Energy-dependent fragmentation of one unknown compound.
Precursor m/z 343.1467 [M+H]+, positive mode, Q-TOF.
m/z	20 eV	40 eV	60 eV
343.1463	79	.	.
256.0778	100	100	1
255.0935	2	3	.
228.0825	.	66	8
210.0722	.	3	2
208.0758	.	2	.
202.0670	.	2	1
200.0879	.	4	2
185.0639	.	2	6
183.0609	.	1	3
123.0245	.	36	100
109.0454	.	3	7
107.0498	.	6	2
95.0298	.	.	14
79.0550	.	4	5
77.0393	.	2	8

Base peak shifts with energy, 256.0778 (C15H11FNO2+) first, then 123.0245 (C7H4FO+) at the top of the ramp.
Question: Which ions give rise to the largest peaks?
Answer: 256.0778 C15H11FNO2+, 228.0825 C14H11FNO+, 123.0245 C7H4FO+, 95.0298 C6H4F+
Question: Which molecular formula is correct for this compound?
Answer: C19H19FN2O3
Question: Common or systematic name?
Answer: 3-(2-fluorobenzamido)-4-methyl-N-[(3R)-oxolan-3-yl]benzamide
Question: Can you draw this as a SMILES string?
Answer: Cc1ccc(C(=O)NC2CCOC2)cc1NC(=O)c1ccccc1F
